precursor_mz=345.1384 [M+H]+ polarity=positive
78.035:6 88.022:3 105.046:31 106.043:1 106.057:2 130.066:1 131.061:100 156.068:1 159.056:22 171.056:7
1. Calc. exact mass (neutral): 344.1307
2. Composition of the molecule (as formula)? C17H20N4O2S
3. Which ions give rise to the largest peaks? 159.056 C9H7N2O+, 131.061 C8H7N2+, 105.046 C6H5N2+
4. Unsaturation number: 10
5. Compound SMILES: O=C(C1CSCN1C(=O)Cc1cn2ccccc2n1)N1CCCC1
6. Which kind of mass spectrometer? Bruker timsTOF Pro 2
7. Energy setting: 60 eV
8. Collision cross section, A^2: 178.4
